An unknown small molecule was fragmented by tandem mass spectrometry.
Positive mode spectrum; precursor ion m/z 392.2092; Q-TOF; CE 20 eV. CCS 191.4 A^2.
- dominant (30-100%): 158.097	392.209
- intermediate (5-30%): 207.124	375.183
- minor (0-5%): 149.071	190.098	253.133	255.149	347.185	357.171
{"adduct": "[M+H]+", "formula": "C22H25N5O2", "groups": "amide; benzene ring; pyridine; indole; piperazine", "smiles": "c12ccccc1n(C)cc2C(C)C(=O)N1CCN(c2ncccc2C(N)=O)CC1", "name": "2-{4-[2-(1-methyl-1H-indol-3-yl)propanoyl]piperazin-1-yl}pyridine-3-carboxamide"}
